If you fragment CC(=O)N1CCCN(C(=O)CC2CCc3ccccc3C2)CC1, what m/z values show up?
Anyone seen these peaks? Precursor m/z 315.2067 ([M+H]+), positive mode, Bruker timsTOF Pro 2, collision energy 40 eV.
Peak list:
intense [> 30 %]: 143.1183, 129.0703, 100.0761. moderate [5–30 %]: 128.0622, 126.0921, 101.1077. faint [≤ 5 %]: 127.0546, 84.0813.
Ion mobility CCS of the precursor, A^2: 172.4
